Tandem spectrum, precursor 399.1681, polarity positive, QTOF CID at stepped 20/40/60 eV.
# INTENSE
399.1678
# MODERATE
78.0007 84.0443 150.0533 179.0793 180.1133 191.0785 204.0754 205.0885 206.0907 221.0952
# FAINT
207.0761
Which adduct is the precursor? [M+H]+. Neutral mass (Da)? 398.1599. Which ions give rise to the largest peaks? 221.0952 C8H17N2O3S+; 204.0754 C8H9F3N3+; 191.0785 C8H10F3N2+; 180.1133 C9H14N3O+; 84.0443 C4H6NO+. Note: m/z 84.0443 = C4H6NO+. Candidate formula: C15H25F3N4O3S. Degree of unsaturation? 4. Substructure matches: sulfonamide; morpholine; pyrazole; trifluoromethyl. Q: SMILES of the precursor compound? Cc1nn(CC(F)(F)F)c(C)c1C1COCCN1S(=O)(=O)N(C)C(C)C.
